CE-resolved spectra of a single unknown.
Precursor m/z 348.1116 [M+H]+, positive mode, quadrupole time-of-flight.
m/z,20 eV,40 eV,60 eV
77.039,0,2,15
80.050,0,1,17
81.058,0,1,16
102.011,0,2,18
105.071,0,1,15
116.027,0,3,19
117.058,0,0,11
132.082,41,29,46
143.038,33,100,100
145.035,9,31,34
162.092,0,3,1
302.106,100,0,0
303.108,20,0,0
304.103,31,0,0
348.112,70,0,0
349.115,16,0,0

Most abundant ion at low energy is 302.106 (C16H17ClN3O+); at high energy it is 143.038 (C6H8ClN2+).
- Can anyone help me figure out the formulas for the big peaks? 302.106 C16H17ClN3O+, 143.038 C6H8ClN2+, 132.082 C9H10N+, 117.058 C8H7N+, 105.071 C8H9+, 80.050 C5H6N+, 77.039 C6H5+
- Proposed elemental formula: C17H18ClN3O3
- Structure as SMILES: c1ccc2c(c1)C(C(=O)O)N(C(=O)Cn1nc(C)c(Cl)c1C)CC2
- Compound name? 2-[2-(4-chloro-3,5-dimethyl-1H-pyrazol-1-yl)acetyl]-1,2,3,4-tetrahydroisoquinoline-1-carboxylic acid
